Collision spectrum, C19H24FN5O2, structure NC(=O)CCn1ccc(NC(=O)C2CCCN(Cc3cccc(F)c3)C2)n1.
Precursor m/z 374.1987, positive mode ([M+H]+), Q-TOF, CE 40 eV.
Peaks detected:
82.0652	2
84.0555	3
109.0452	83
138.0671	8
152.0876	19
155.0936	2
164.0872	3
178.0988	3
192.1191	100
220.1140	55
232.1084	2
233.1401	2
CCS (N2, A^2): 189.3
